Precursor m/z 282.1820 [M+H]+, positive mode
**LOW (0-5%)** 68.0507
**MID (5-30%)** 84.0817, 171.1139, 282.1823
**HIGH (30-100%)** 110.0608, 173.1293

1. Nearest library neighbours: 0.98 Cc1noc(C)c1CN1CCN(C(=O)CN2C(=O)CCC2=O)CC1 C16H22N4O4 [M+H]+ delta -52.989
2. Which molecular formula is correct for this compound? C14H23N3O3
3. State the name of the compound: ethyl N-{1-[(3,5-dimethyl-1,2-oxazol-4-yl)methyl]piperidin-3-yl}carbamate
4. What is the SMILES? CCOC(=O)NC1CCCN(Cc2c(C)noc2C)C1
5. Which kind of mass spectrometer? Bruker timsTOF Pro 2
6. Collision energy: 20 eV
7. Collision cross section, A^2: 170.8
